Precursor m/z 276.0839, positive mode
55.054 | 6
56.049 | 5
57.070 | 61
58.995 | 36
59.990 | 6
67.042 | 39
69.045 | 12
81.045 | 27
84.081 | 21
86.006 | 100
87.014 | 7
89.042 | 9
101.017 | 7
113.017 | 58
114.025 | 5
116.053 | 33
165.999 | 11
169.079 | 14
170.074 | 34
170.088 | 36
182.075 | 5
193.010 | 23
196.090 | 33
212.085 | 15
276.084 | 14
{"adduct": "[M+H]+", "neutral_mass": "275.0762", "candidate_formulas": "C12H12F3NO3 (-1.1 ppm), C7H18NO8P (-1.4 ppm), C10H17N3O2S2 (+1.5 ppm); 16 CHNOPSFCl formulas within 5 ppm", "formula": "C10H17N3O2S2", "fragments": "196.090 C9H14N3S+; 170.074 C7H12N3S+; 86.006 C3H4NS+; 58.995 C2H3S+; 57.070 C4H9+", "smiles": "CC(C)(C)c1nsc(N2CC(S(C)(=O)=O)C2)n1", "name": "3-tert-butyl-5-(3-methanesulfonylazetidin-1-yl)-1,2,4-thiadiazole", "instrument": "Orbitrap ID-X", "collision_energy": "NCE 45%"}
